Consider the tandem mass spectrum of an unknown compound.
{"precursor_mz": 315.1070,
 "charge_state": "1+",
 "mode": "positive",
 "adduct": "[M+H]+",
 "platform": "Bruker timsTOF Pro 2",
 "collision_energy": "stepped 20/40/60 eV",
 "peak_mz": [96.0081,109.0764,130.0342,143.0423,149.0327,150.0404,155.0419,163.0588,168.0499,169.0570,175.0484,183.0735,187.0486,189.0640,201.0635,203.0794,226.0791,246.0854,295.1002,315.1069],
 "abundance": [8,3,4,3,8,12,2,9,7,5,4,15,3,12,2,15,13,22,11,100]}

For [M+H]+ the neutral molecule weighs 315.1070 - 1.0073 = 314.0997.
54 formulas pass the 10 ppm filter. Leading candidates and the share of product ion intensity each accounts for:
C14H17F2N2O2P +0.5 ppm, 94%
C8H19FN6O2S2 +0.7 ppm, 95%
C13H13F3N4O2 +2.1 ppm, 100%
C13H13F3N4O2 was retained as the molecular formula: +2.1 ppm, RDBE 8, best fragment agreement.
Breaking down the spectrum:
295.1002 C13H13F2N4O2+, loss of hydrogen fluoride (FH)
246.0854 C10H11F3N3O+, loss of C3H3NO
226.0791 C10H10F2N3O+, loss of C3H4FNO
203.0794 C9H10F3N2+, loss of C4H4N2O2
189.0640 C8H8F3N2+, loss of C5H6N2O2
168.0499 C8H6F2N2+, loss of C5H8FN2O2
150.0404 C5H5F3N2+, loss of C8H9N2O2
149.0327 C5H4F3N2+, loss of C8H10N2O2
96.0081 C4H2NO2+, loss of C9H12F3N3
These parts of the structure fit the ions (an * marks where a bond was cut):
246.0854 *C(=O)NCC1CCc2nc(C(F)(F)F)cn2C1
203.0794 *CC1CCc2nc(C(F)(F)F)cn2C1
189.0640 *C1CCc2nc(C(F)(F)F)cn2C1
96.0081 *C(=O)c1ccon1
Compound: O=C(NCC1CCc2nc(C(F)(F)F)cn2C1)c1ccon1; Formula: C13H13F3N4O2
